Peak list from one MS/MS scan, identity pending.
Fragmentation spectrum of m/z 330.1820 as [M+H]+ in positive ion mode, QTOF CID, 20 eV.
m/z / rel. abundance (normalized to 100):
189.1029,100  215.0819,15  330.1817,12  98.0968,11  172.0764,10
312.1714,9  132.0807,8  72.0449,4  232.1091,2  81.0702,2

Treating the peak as [M+H]+ leaves a neutral of 330.1820 - 1.0073 = 329.1747 Da.
For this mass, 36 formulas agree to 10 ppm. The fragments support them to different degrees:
C11H23N9OS +0.3 ppm, 84%
C9H25FN7O3P +2.0 ppm, 95%
C18H23N3O3 +2.4 ppm, 100%
C14H27F3NO2P +4.8 ppm, 88%
C11H20FN9O2 +7.1 ppm, 94%
Assigned: C18H23N3O3; ppm error +2.4; rings + double bonds 9.
Candidate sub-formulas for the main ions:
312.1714 C18H22N3O2+, loss of water (H2O)
215.0819 C12H11N2O2+, loss of C6H13NO
189.1029 C11H13N2O+, loss of C7H11NO2
172.0764 C11H10NO+, loss of C7H14N2O2
98.0968 C6H12N+, loss of C12H12N2O3
Fragment-to-structure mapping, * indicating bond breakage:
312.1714 *C1CCC(NC(=O)NCc2cc(-c3ccc(C)cc3)no2)CC1
215.0819 *C(=O)NCc1cc(-c2ccc(C)cc2)no1
189.1029 *NCc1cc(-c2ccc(C)cc2)no1
172.0764 *Cc1cc(-c2ccc(C)cc2)no1
Final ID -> Cc1ccc(-c2cc(CNC(=O)NC3CCC(O)CC3)on2)cc1 | C18H23N3O3
